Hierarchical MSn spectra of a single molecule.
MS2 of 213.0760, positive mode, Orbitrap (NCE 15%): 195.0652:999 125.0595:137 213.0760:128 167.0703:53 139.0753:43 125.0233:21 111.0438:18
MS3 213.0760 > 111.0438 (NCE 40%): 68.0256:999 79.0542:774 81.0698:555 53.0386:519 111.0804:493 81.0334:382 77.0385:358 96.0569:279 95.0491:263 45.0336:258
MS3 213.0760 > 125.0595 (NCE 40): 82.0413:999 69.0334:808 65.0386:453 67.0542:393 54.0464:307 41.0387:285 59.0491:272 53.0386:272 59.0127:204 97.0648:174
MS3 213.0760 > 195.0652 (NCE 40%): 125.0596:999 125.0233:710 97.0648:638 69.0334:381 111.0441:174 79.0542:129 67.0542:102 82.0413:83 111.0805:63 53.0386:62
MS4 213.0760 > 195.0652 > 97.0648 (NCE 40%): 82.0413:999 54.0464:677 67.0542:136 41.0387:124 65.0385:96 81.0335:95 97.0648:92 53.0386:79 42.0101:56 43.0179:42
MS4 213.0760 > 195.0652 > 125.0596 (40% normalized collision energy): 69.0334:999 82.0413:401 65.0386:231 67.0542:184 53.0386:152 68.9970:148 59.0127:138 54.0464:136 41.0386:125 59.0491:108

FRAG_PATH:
C10H13O5+ -(C4H6O3)-> C6H7O2+
C10H13O5+ -(C3H4O3)-> C7H9O2+
C10H13O5+ -(H2O)-> C10H11O4+ -(C4H2O3)-> C6H9O+
C10H13O5+ -(H2O)-> C10H11O4+ -(C3H2O2)-> C7H9O2+
Ion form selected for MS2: [M+H]+. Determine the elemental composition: C10H12O5. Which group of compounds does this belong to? Pyranones and derivatives. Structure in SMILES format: O(C)c1cc(C(C)CC(=O)O)oc(=O)c1.
